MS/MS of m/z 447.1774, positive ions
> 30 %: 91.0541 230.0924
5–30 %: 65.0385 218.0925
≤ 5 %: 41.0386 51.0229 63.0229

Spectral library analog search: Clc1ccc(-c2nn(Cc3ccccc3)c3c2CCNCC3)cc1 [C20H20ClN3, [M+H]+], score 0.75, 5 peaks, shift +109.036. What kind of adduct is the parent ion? [M+H]+. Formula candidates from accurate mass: C23H22N6O4 (-0.3 ppm), C16H28ClN8O3P (-2.1 ppm), C25H29Cl2FN2 (+2.1 ppm), C20H29ClF2N4OS (-3.9 ppm), C13H23ClF4N10O (+4.5 ppm); 113 CHNOPSFCl formulas within 5 ppm. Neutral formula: C23H22N6O4. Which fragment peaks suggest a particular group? 91.0541 = benzyl/tropylium. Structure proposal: Nc1c(Cc2c(N)n(Cc3ccccc3)c(=O)[nH]c2=O)c(=O)[nH]c(=O)n1Cc1ccccc1. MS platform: Orbitrap ID-X, MSn scans merged into one pseudo-MS2. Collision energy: stepped or merged NCE 15/20/40/60.
